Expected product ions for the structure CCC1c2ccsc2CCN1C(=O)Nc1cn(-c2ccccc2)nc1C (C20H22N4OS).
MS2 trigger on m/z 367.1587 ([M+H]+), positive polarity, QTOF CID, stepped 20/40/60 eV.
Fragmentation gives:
msms:
  200.0827: 1000
  367.1593: 401
  157.0765: 147
  130.0658: 92
  168.0849: 82
  151.0582: 55
  131.0624: 52
  172.0874: 44
  111.0269: 34
  145.0767: 32
  97.0402: 31
  117.0625: 31
  128.0502: 29
  182.0718: 28
  77.0395: 26
  155.0612: 25
  104.0500: 24
  93.0577: 24
  92.0501: 21
